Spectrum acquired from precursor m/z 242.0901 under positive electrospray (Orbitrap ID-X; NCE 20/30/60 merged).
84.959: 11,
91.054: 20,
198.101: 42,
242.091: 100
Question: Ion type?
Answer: [M+Na]+
Question: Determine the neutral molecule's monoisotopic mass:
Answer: 219.1008
Question: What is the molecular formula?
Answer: C11H13N3O2
Question: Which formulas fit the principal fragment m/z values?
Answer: 198.101 C10H13N3Na+
Question: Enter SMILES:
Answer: CC(C)Cc1nnc2c(C(=O)O)cccn12
